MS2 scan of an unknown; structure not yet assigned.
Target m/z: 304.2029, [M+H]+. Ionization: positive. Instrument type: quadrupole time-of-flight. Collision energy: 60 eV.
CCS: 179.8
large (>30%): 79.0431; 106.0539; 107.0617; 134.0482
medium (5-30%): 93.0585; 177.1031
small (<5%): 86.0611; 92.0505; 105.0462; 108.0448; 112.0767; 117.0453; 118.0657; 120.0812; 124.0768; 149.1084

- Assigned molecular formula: C17H25N3O2
- Best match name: 3-cyclopropyl-N-[2-methyl-1-(pyridin-4-yl)propyl]morpholine-4-carboxamide
- Can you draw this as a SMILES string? CC(C)C(NC(=O)N1CCOCC1C1CC1)c1ccncc1
